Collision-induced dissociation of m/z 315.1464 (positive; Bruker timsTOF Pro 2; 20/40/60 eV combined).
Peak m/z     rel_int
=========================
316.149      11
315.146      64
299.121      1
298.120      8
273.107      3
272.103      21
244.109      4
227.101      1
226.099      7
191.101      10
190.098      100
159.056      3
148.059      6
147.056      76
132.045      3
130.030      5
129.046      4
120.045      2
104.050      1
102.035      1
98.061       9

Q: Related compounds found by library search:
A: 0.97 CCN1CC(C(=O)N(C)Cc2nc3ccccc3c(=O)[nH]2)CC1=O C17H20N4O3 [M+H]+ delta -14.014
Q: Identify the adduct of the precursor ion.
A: [M+H]+
Q: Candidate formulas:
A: C16H18N4O3 (+3.9 ppm), C8H23ClN8OS (-4.1 ppm), C12H23FO8 (+4.5 ppm), C11H19ClN8O (+6.6 ppm); 40 CHNOPSFCl formulas within 10 ppm
Q: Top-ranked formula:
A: C16H18N4O3
Q: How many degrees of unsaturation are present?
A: 10
Q: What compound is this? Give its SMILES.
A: c1ccc2c(=O)[nH]c(CN(C)C(=O)C3CC(=O)N(C)C3)nc2c1
